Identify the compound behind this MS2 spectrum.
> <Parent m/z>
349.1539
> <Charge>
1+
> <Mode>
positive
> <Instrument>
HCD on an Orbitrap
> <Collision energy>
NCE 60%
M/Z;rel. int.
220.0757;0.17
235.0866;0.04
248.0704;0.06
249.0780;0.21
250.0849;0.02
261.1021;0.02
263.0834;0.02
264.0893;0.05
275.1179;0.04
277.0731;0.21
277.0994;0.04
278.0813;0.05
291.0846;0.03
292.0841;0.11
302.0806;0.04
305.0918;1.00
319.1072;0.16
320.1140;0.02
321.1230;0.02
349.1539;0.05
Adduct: [M+H]+
Formula: C21H20N2O3
Smiles: CCN(CC)c1cc2oc(=O)c(-c3nc4ccccc4o3)cc2cc1C
Name: EMI56
